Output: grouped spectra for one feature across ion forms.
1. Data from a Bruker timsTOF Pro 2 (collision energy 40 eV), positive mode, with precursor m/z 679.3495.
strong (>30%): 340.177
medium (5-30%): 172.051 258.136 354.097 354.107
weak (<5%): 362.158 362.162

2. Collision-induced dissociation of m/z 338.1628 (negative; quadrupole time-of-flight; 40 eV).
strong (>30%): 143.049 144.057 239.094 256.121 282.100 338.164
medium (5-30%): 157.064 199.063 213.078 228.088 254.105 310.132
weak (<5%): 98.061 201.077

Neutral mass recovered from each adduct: 339.1711 from 679.3495 as [2M+H]+, 339.1701 from 338.1628 as [M-H]-.
Formula	C18H21N5O2
Fragments	from the [M-H]- precursor, 282.100 C14H12N5O2-; 256.121 C13H14N5O-; 239.094 C13H11N4O-; 144.057 C8H6N3-; 143.049 C10H7O-
Smiles	CC1CC1C(=O)NC1CCN(C(=O)c2ccc(-c3ncn[nH]3)cc2)C1
